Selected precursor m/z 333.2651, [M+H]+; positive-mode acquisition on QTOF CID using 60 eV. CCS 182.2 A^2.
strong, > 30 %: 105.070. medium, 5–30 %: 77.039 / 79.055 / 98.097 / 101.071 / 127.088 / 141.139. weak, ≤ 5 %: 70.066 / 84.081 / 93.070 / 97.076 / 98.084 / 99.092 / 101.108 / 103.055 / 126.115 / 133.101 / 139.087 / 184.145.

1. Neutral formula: C19H32N4O
2. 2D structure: Cc1cccc(C(C)CNC(=O)NC(C)CN2CCN(C)CC2)c1
3. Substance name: 1-[2-(3-methylphenyl)propyl]-3-[1-(4-methylpiperazin-1-yl)propan-2-yl]urea
